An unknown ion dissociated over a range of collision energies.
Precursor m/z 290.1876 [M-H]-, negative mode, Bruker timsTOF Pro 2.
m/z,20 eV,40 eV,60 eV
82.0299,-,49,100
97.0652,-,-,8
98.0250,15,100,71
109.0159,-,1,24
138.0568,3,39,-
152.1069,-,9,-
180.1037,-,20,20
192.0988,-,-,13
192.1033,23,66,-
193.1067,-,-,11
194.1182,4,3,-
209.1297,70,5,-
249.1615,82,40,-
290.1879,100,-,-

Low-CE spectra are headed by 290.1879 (C16H24N3O2-); high-CE spectra are headed by 82.0299 (C4H4NO-).
What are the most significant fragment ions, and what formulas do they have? 249.1615 C14H21N2O2-, 209.1297 C11H17N2O2-, 192.1033 C11H14NO2-, 180.1037 C10H14NO2-, 138.0568 C7H8NO2-, 109.0159 C5H3NO2-, 98.0250 C4H4NO2-, 82.0299 C4H4NO-
Suggest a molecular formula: C16H25N3O2
Write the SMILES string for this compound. CCC(CC#N)NC(=O)C1CC(=O)N(C2CCCCC2)C1
